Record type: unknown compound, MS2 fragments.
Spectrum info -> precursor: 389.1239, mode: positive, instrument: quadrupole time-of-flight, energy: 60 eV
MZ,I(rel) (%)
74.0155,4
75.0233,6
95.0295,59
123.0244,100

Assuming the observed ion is [M+H]+, M is 389.1239 - 1.0073 = 388.1166 Da.
Taking C19H15F3N4O2 from the 153 candidates at 10 ppm (+4.9 ppm error, RDBE 13).
MS2 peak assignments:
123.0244 C7H4FO+, loss of C12H12F2N4O
95.0295 C6H4F+, loss of C13H12F2N4O2
75.0233 C6H3+, loss of C13H13F3N4O2
Pieces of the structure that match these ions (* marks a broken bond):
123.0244 *C(=O)c1ccc(F)cc1
95.0295 *c1ccc(F)cc1
This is N-[3-(difluoromethyl)-5-methyl-1H-pyrazol-4-yl]-3-(4-fluorobenzamido)benzamide (C19H15F3N4O2): Cc1[nH]nc(C(F)F)c1NC(=O)c1cccc(NC(=O)c2ccc(F)cc2)c1
